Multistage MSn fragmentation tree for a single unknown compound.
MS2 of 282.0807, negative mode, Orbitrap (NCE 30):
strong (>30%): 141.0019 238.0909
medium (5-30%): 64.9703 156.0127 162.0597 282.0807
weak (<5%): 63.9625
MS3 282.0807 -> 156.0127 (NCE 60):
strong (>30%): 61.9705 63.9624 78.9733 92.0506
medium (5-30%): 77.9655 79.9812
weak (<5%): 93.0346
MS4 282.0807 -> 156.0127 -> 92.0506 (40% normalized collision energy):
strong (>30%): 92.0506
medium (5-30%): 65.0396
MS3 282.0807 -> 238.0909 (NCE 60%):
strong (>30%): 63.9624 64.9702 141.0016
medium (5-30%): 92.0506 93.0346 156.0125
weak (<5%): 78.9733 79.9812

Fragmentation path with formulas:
C13H16NO4S- -(C7H10O2)-> C6H6NO2S- -(O2S)-> C6H6N-
C13H16NO4S- -(CO2)-> C12H16NO2S-
Q: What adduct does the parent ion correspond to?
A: [M-H]-
Q: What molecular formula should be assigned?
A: C13H17NO4S
Q: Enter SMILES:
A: c1ccc(S(=O)(=O)N2CCCC(CC(=O)O)C2)cc1
